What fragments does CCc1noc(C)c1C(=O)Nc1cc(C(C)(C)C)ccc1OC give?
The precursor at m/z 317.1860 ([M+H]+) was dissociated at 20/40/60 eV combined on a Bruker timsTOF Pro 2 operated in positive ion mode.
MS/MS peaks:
| m/z | rel. int. | ion |
|---|---|---|
| 68.0131 | 297 |  |
| 96.0445 | 352 | C5H6NO+ |
| 138.0555 | 999 | C7H8NO2+ |
| 261.1240 | 96 | C14H17N2O3+ |
| 317.1863 | 120 | C18H25N2O3+ |
CCS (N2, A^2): 180.3
